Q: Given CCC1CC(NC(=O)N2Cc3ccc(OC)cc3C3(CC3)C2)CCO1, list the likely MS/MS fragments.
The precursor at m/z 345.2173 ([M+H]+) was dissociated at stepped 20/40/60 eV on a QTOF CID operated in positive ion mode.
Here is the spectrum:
[158.0733, 44];[160.0763, 22];[173.0967, 58];[188.1078, 24];[190.1235, 100];[216.1021, 12];[233.1292, 20];[345.2181, 18]
